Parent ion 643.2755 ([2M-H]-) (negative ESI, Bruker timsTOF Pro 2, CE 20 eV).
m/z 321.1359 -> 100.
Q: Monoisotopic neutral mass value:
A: 322.1430
Q: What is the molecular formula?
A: C18H18N4O2
Q: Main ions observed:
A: 321.1359 C18H17N4O2-
